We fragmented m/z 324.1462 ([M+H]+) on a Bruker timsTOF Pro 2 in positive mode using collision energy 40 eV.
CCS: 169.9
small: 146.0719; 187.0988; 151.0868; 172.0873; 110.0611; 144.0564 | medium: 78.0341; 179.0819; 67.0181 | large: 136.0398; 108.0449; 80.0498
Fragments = 179.0819 C9H11N2O2+, 146.0719 C8H8N3+, 136.0398 C7H6NO2+, 108.0449 C6H6NO+, 80.0498 C5H6N+, 78.0341 C5H4N+, 67.0181 C4H3O+
Formula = C17H17N5O2
Rdbe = 12
Smiles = Cn1ccc(C(=O)N2CCN(c3cc(C#N)ccn3)CC2)cc1=O
